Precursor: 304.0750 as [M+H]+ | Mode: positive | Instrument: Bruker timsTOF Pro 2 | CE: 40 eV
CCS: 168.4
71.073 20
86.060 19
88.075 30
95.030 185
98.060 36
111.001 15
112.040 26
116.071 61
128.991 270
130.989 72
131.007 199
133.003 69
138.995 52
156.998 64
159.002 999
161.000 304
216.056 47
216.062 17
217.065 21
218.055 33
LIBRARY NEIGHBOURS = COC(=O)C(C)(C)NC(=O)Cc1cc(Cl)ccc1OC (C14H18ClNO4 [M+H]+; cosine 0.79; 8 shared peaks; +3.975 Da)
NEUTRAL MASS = 303.0674
FORMULA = C13H15ClFNO4
FRAGMENTS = 159.002 C7H5ClFO+; 131.007 C6H5ClF+; 128.991 C6H3ClF+; 116.071 C5H10NO2+; 95.030 C6H4F+
SMILES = CCN(CCC(=O)O)C(=O)COc1ccc(F)c(Cl)c1
NAME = 3-[2-(3-chloro-4-fluorophenoxy)-N-ethylacetamido]propanoic acid
